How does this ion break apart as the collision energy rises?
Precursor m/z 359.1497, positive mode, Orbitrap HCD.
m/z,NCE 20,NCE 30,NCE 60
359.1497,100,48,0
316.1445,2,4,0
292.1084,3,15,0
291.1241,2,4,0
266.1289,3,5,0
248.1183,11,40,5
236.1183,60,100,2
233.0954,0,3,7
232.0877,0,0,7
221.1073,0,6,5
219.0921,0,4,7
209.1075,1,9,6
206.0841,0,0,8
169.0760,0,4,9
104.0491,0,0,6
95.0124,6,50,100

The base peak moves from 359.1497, C21H19N4O2+, at the lowest energy to 95.0124, C5H3O2+, at the highest.
Q: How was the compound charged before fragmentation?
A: [M+H]+
Q: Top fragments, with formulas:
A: 292.1084 C17H14N3O2+; 248.1183 C16H14N3+; 236.1183 C15H14N3+; 95.0124 C5H3O2+
Q: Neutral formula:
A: C21H18N4O2
Q: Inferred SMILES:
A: Cc1ccccc1-n1nc2c(c1-n1cccc1)CN(C(=O)c1ccco1)C2
